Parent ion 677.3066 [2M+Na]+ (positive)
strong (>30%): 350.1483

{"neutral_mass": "327.1583", "formula": "C18H21N3O3", "instrument": "Bruker timsTOF Pro 2", "collision_energy": "40 eV", "ccs": "248.6"}
